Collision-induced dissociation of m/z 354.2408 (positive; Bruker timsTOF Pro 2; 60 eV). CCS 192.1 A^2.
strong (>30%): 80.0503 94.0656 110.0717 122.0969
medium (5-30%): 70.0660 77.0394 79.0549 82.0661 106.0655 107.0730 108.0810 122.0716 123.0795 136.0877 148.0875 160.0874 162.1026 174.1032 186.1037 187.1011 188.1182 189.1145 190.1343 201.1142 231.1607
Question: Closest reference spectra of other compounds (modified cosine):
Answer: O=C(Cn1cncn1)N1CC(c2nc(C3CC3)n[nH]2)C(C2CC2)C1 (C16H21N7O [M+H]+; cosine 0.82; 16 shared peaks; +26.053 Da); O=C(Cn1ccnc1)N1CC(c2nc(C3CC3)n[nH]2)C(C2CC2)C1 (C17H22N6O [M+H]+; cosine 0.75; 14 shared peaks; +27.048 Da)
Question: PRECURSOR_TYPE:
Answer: [M+H]+
Question: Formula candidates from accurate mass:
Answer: C16H36NO5P (+1.2 ppm), C19H27N7 (+2.1 ppm), C18H31N3O4 (+5.9 ppm), C12H32N7O3P (+8.8 ppm); 25 CHNOPSFCl formulas within 10 ppm
Question: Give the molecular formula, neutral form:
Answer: C19H27N7
Question: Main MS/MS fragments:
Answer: 201.1142 C11H13N4+, 189.1145 C10H13N4+, 148.0875 C8H10N3+, 122.0969 C8H12N+, 110.0717 C5H8N3+, 94.0656 C6H8N+, 80.0503 C5H6N+, 70.0660 C4H8N+
Question: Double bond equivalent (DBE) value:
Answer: 10
Question: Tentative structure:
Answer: c1c(CN2CC(c3nc(C4CC4)n[nH]3)C(C3CC3)C2)nnn1C1CCC1
